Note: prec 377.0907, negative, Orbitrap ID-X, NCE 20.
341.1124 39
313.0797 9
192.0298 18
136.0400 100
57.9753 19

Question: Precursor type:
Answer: [M+Cl]-
Question: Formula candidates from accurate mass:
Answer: C10H19F5N2O5 (-0.3 ppm), C18H18N2O5 (-0.8 ppm), C21H23ClS (+1.2 ppm), C12H19N6O4P (+2.2 ppm); 36 CHNOPSFCl formulas within 5 ppm
Question: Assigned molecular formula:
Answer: C18H18N2O5
Question: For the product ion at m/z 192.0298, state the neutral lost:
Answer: C9H12ClNO
Question: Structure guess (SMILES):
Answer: CCOC(=O)C(Cc1ccc([N+](=O)[O-])cc1)NC(=O)c1ccccc1
